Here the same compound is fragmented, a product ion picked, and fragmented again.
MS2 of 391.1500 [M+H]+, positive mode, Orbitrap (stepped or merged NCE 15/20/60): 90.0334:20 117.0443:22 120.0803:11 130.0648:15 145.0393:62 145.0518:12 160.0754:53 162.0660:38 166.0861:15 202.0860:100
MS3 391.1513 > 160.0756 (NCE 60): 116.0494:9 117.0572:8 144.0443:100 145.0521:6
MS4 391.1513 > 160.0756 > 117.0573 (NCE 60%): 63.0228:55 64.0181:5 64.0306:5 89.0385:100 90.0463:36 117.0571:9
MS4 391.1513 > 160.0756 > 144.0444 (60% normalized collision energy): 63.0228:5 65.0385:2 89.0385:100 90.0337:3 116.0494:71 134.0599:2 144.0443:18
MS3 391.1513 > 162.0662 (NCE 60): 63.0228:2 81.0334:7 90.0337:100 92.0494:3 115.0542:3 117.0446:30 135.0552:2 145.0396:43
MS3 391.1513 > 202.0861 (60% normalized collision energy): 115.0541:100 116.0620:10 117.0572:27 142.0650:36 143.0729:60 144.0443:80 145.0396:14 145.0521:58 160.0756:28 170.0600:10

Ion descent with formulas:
C20H19N6O3+ -(C10H9N5O2)-> C10H10NO+ -(C2H3O)-> C8H7N+
C20H19N6O3+ -(C10H9N5O2)-> C10H10NO+ -(CH4)-> C9H6NO+
C20H19N6O3+ -(C8H7N5O)-> C12H12NO2+
Which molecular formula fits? C20H18N6O3. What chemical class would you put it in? Benzenoids > Benzene and substituted derivatives. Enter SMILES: COC(=O)C(Cc1c[nH]c2ccccc12)NC(=O)c1ccccc1-n1cnnn1.
